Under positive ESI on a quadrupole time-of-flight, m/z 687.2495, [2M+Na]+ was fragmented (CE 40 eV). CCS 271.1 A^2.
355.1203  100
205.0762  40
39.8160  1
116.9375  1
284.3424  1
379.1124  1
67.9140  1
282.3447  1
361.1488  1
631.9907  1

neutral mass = 332.1307
formula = C16H20N4O2S
smiles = COc1ncccc1NC(=O)N1CCN(Cc2ccsc2)CC1
